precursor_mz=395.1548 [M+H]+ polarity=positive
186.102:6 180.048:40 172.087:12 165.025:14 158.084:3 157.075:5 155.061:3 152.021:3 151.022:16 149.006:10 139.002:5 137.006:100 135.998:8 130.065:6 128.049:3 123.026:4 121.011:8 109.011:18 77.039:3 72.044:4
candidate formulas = C15H28Cl2N6S (+0.5 ppm), C14H22N10S2 (+1.2 ppm), C21H22N4O2S (+3.0 ppm), C13H26N6O4S2 (+4.6 ppm), C14H24F5N2O3P (+7.7 ppm); 142 CHNOPSFCl formulas within 10 ppm
formula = C21H22N4O2S
precursor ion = C21H23N4O2S+
fragments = 180.048 C9H10NOS+, 172.087 C10H10N3+, 151.022 C8H7OS+, 149.006 C8H5OS+, 137.006 C7H5OS+, 121.011 C7H5S+, 109.011 C6H5S+, 72.044 C3H6NO+
smiles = Cc1cn(-c2ccccc2)nc1NC(=O)c1ccccc1SCC(=O)N(C)C
instrument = Bruker timsTOF Pro 2
collision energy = 60 eV
ccs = 195.6
